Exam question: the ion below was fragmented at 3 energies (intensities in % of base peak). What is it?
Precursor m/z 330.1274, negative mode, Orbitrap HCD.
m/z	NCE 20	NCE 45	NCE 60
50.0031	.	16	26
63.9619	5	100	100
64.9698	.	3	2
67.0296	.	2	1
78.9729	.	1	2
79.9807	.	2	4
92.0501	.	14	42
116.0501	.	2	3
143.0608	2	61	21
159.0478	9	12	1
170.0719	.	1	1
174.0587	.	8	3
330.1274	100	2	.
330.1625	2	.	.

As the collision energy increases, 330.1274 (C17H20N3O2S-) gives way to 63.9619 (O2S-) as the dominant ion.
Adduct:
[M-H]-
Assigned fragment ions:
159.0478 C7H11O2S-, 143.0608 C9H7N2-, 63.9619 O2S-, 50.0031 C3N-
Identify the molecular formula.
C17H21N3O2S
Proposed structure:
O=S(=O)(CC1CC2(CC2)C1)NCc1ccccc1-n1ccnc1
